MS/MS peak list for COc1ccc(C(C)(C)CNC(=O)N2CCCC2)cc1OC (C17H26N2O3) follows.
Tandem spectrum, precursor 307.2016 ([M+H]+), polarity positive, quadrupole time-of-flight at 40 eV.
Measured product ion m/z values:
s [>30%]: 98.0611	151.0763
m [5-30%]: 72.0822	115.0875	123.0448	124.0524	136.0528	138.0687	165.0918	178.0993	193.1234
w [<5%]: 91.0551	107.0499	108.0571	121.0658	135.0447	147.0810	161.0969	162.1042	163.0759
Collision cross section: 173.4
